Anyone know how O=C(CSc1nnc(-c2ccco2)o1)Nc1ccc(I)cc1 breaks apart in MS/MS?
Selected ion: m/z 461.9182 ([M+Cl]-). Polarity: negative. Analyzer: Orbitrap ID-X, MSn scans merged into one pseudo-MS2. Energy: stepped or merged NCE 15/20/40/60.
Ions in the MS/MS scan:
S (30-100%) at m/z 41.998 [CNO-], 57.975 [CNS-], 79.019, 126.905 [I-], 166.992 [C6H3N2O2S-], 242.942, 351.959, 425.942 [C14H9IN3O3S-].
M (5-30%) at m/z 107.025 [C5H3N2O-], 107.050, 115.981, 135.020 [C6H3N2O2-], 150.031, 155.017.
W (0-5%) at m/z 151.015, 170.028, 283.932, 316.925.
